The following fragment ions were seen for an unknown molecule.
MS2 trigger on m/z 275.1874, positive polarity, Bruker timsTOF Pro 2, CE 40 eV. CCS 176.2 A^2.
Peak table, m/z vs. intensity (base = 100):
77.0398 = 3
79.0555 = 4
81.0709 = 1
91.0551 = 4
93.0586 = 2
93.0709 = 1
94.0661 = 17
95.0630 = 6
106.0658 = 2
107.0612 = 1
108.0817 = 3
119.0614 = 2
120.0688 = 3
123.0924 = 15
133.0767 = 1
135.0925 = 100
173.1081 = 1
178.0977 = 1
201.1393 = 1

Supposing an [M+H]+ ion, M works out to 275.1874 - 1.0073 = 274.1801 Da.
formula_candidates=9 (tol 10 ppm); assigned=C15H22N4O; error=+2.8 ppm; rdbe=7
Interpreting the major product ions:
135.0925 C8H11N2+, loss of C7H12N2O
123.0924 C7H11N2+, loss of C8H12N2O
108.0817 C7H10N+, loss of C8H13N3O
94.0661 C6H8N+, loss of C9H15N3O
91.0551 C7H7+, loss of C8H16N4O
79.0555 C6H7+, loss of C9H16N4O
Annotated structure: rac-(1R,2R,4S,5S)-4-amino-N-[(3-cyclopropyl-1-methyl-1H-pyrazol-5-yl)methyl]bicyclo[3.1.0]hexane-2-carboxamide (C15H22N4O), Cn1nc(C2CC2)cc1CNC(=O)C1CC(N)C2CC12
